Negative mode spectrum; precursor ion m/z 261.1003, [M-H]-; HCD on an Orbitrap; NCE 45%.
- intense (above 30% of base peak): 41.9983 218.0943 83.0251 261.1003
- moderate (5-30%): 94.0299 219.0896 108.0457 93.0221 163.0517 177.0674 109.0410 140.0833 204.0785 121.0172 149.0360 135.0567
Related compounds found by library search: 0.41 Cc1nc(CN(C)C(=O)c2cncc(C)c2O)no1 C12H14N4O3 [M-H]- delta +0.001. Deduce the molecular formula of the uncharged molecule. C12H14N4O3. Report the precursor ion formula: C12H13N4O3-. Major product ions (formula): 219.0896 C10H11N4O2-; 218.0943 C11H12N3O2-; 94.0299 C5H4NO-; 83.0251 C3H3N2O-; 41.9983 CNO-. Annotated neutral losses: CHNO (isocyanic acid) to 218.0943. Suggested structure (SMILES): O=C(c1ccc(=O)[nH]c1)N1CCN2C(=O)NCC2C1.
